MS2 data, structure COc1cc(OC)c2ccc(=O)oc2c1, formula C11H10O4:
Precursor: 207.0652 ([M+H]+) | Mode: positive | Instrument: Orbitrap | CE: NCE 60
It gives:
(192.0412 0.30) C10H8O4+;
(164.0464 0.69) C9H8O3+;
(163.0386 0.56) C9H7O3+;
(149.0230 0.97) C8H5O3+;
(148.0516 0.17) C9H8O2+;
(135.0436 0.22) C8H7O2+;
(121.0644 0.72);
(118.0408 0.14) C8H6O+;
(107.0489 0.15);
(103.0538 0.15) C8H7+;
(95.0487 0.38);
(91.0538 1.00);
(79.0538 0.19);
(78.0461 0.20);
(65.0382 0.14)
